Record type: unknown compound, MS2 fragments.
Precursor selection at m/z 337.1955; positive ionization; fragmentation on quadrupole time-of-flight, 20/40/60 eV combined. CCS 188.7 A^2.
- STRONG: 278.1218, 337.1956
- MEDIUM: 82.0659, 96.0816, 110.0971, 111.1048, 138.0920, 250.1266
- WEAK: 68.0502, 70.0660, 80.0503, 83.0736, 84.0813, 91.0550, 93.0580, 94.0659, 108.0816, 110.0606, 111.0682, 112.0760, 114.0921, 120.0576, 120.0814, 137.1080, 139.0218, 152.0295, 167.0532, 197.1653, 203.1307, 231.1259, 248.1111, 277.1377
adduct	[M+H]+
neutral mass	336.1871
precursor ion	C18H29N2O2S+
fragments	278.1218 C15H20NO2S+; 250.1266 C14H20NOS+; 138.0920 C8H12NO+; 137.1080 C8H13N2+; 111.1048 C7H13N+; 110.0971 C7H12N+; 96.0816 C6H10N+; 82.0659 C5H8N+
formula	C18H28N2O2S
rdbe	6
groups	amide, tertiary amine, thioether, benzene ring, piperidine
smiles	CSc1ccc(OCCN2CCC(C(=O)NC(C)C)CC2)cc1
